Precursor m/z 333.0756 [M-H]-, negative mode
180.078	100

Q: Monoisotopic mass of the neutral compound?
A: 334.0833
Q: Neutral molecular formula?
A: C15H15ClN4O3
Q: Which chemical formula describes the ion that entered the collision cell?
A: C15H14ClN4O3-
Q: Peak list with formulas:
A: 180.078 C8H10N3O2-
Q: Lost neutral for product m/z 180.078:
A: C7H4ClNO
Q: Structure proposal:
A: O=C(Nc1ccccc1Cl)N1CCC(c2cc(=O)[nH]c(=O)[nH]2)C1
Q: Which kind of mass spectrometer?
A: Orbitrap ID-X
Q: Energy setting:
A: 20% (normalized)
